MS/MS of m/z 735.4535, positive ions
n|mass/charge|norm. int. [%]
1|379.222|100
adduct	[2M+Na]+
formula	C19H28N6O
instrument	Bruker timsTOF Pro 2
collision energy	40 eV
ccs	269.2
